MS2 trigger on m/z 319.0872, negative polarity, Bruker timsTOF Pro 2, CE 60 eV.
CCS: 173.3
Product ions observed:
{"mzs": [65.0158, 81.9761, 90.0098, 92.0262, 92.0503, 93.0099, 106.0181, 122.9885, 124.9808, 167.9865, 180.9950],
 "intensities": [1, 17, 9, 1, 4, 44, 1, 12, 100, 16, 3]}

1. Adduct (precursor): [M-H]-
2. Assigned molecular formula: C14H16N4O3S
3. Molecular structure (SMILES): CCOC(=O)Nc1scnc1C(=O)NCCc1cccnc1
